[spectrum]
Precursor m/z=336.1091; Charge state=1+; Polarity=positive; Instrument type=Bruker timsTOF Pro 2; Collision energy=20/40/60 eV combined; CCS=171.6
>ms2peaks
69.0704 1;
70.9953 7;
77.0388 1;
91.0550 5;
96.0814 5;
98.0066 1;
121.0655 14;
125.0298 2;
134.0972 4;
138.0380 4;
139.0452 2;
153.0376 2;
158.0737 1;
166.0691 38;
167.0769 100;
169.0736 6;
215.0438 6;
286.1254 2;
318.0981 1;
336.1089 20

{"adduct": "[M+H]+", "formula": "C17H21NO2S2", "name": "2-cyclopentyl-4-{[(3-methoxyphenyl)methanesulfinyl]methyl}-1,3-thiazole", "smiles": "COc1cccc(CS(=O)Cc2csc(C3CCCC3)n2)c1"}
